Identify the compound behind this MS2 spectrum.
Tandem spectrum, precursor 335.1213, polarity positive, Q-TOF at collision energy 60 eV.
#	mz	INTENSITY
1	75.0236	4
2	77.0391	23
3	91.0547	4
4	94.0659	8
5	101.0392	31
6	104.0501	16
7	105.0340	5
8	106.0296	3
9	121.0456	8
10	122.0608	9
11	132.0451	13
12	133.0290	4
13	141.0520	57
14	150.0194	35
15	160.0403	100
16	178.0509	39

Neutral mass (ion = [M+H]+): 335.1213 - 1.0073 = 334.1140 Da.
Neutral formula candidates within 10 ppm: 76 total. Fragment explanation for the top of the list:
C14H17F3N2O4 -0.1 ppm, 100%
C12H14N8O4 +0.7 ppm, 100%
C10H16F2N8OS +1.3 ppm, 100%
C17H16F2N2O3 +3.4 ppm, 100%
Product-ion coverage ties C17H16F2N2O3 with C12H14N8O4; formula assigned as C17H16F2N2O3 (+3.4 ppm, RDBE 10).
So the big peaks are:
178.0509 C9H8NO3+, loss of C8H9F2N
150.0194 C7H4NO3+, loss of C10H13F2N
141.0520 C8H7F2+, loss of C9H10N2O3
105.0340 C7H5O+, loss of C10H12F2N2O2
77.0391 C6H5+, loss of C11H12F2N2O3; phenyl
Observed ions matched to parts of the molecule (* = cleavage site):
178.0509 *C(=O)c1coc2c1C(=O)NCCC2
141.0520 *Cc1c(F)cc(C)cc1F
The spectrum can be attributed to N-[(2,6-difluoro-4-methylphenyl)methyl]-4-oxo-4H,5H,6H,7H,8H-furo[3,2-c]azepine-3-carboxamide, C17H16F2N2O3, Cc1cc(F)c(CNC(=O)c2coc3c2C(=O)NCCC3)c(F)c1.
